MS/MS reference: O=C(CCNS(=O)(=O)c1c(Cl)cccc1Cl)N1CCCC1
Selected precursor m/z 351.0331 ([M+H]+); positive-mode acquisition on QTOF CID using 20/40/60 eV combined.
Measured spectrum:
70.0652 7 C4H8N+
72.0809 91 C4H10N+
98.0602 23 C5H8NO+
108.9843 14 C6H2Cl+
126.0919 31 C7H12NO+
132.9610 8
139.0873 7 C7H11N2O+
144.9613 41 C6H3Cl2+
160.9561 21
163.0541 7
172.9672 10
205.0649 21 C7H13N2O3S+
208.9231 43 C6H3Cl2O2S+
237.9496 21 C7H6Cl2NO2S+
351.0336 100 C13H17Cl2N2O3S+
CCS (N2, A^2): 172.8
